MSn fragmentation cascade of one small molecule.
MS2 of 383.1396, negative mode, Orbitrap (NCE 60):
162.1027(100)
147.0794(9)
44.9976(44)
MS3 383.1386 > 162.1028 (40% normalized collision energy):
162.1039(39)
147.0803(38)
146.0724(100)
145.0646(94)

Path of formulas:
C16H23N4O5S- -(C7H11NO5S)-> C9H12N3-
Give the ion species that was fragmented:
[M+HCOO]-
Give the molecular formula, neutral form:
C15H22N4O3S
Which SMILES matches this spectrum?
Cc1cc2c(cc1NC(=O)NC1CCCC1)N(C)S(=O)(=O)N2C
